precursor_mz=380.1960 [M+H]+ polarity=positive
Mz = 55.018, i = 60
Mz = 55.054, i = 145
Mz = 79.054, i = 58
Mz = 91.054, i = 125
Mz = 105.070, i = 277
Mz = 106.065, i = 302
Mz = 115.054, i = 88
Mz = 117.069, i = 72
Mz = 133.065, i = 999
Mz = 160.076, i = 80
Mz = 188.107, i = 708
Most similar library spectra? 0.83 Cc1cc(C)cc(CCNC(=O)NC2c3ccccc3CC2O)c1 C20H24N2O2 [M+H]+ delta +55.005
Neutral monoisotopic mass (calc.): 379.1896
Possible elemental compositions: C22H25N3O3 (-2.3 ppm), C15H30FN5OS2 (+3.0 ppm), C15H30F4NO3P (-3.2 ppm), C16H30ClN3O5 (+3.5 ppm); 29 CHNOPSFCl formulas within 5 ppm
What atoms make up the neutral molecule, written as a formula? C22H25N3O3
Peak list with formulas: 188.107 C12H14NO+; 160.076 C10H10NO+; 133.065 C9H9O+; 115.054 C9H7+; 106.065 C7H8N+; 105.070 C8H9+; 91.054 C7H7+; 55.054 C4H7+
2D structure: O=C(NCc1cccc(NC(=O)C2CCC2)c1)NC1c2ccccc2CC1O
Instrument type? Orbitrap ID-X
Collision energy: 60% (normalized)
